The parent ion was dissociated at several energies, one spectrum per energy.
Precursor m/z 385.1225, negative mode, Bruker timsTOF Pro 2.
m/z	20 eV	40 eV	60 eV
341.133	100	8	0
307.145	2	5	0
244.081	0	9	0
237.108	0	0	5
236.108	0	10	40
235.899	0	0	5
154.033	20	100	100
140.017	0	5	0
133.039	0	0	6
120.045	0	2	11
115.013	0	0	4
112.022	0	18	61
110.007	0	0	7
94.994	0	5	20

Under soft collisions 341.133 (C19H21N2O2S-) leads; under hard collisions 154.033 (C7H8NOS-) leads.
adduct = [M-H]-
fragments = 341.133 C19H21N2O2S-, 154.033 C7H8NOS-, 120.045 C7H6NO-, 112.022 C5H6NS-, 94.994 C5H3S-
formula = C20H22N2O4S
smiles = CC(=O)NCc1ccc(C(=O)N2CCC(C(=O)O)(c3ccccc3)CC2)s1
